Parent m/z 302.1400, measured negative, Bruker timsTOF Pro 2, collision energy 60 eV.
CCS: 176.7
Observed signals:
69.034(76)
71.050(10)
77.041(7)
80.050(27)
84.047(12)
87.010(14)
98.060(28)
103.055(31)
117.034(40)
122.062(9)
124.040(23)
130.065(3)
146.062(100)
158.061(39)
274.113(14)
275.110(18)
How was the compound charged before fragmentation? [M-H]-
What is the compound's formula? C17H21NO4
Which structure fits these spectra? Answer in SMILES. O=C(O)C1(O)CCN(C(=O)C2(c3ccccc3)CCC2)CC1
Name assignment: 4-hydroxy-1-(1-phenylcyclobutanecarbonyl)piperidine-4-carboxylic acid
